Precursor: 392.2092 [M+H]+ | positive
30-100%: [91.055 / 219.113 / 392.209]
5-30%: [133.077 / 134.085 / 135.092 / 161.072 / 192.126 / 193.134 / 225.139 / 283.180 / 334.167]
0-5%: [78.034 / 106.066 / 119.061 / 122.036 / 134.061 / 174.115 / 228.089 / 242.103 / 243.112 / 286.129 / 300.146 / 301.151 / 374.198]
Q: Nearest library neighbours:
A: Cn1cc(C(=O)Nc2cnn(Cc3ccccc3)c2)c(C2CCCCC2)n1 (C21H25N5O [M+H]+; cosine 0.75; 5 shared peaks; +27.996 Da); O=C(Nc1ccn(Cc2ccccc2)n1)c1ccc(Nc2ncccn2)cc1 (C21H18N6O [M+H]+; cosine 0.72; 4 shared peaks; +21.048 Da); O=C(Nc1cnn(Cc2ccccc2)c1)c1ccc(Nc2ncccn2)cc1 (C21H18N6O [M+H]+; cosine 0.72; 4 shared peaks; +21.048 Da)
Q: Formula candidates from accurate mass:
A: C19H26FN5O3 (-0.1 ppm), C22H25N5O2 (+2.8 ppm), C13H28F3N5O5 (-6.0 ppm), C10H31FN9O2PS (-6.1 ppm), C19H31F2NO3S (+6.8 ppm); 63 CHNOPSFCl formulas within 10 ppm
Q: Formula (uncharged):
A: C22H25N5O2
Q: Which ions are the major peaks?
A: 219.113 C12H15N2O2+, 134.085 C8H10N2+, 91.055 C7H7+
Q: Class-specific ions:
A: 91.055 = benzyl/tropylium
Q: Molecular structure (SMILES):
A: CC1CN(c2ccc(C(=O)Nc3ccnn3Cc3ccccc3)cn2)CC(C)O1
Q: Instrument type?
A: Bruker timsTOF Pro 2
Q: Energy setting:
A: stepped 20/40/60 eV
Q: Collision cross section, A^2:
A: 208.7
